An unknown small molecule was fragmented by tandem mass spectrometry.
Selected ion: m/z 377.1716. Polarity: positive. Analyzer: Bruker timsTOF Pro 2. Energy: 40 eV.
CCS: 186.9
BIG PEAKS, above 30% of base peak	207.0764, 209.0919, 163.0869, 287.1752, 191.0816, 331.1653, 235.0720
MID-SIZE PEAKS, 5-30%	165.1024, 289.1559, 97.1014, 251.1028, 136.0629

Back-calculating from [M+H]+, 377.1716 - 1.0073 yields a neutral mass of 376.1643 Da.
Elemental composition C19H24N2O6 (+2.4 ppm, RDBE 9), picked from 94 formulas within 10 ppm.
Explaining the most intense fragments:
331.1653 C18H23N2O4+, loss of formic acid (or H2O + CO) (CH2O2)
289.1559 C16H21N2O3+, loss of C3H4O3
287.1752 C17H23N2O2+, loss of C2H2O4
235.0720 C11H11N2O4+, loss of C8H14O2
209.0919 C10H13N2O3+, loss of C9H12O3
207.0764 C10H11N2O3+, loss of C9H14O3
191.0816 C10H11N2O2+, loss of C9H14O4
165.1024 C9H13N2O+, loss of C10H12O5
163.0869 C9H11N2O+, loss of C10H14O5
These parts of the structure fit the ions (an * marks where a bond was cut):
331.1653 *C1(CC(=O)Nc2ccc(N3CCOC3=O)c(OC)c2)CCCCC1
235.0720 *C(=O)Nc1ccc(N2CCOC2=O)c(OC)c1
209.0919 *Nc1ccc(N2CCOC2=O)c(OC)c1
207.0764 *Nc1ccc(N2CCOC2=O)c(OC)c1
So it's COc1cc(NC(=O)CC2(C(=O)O)CCCCC2)ccc1N1CCOC1=O, which fits C19H24N2O6.
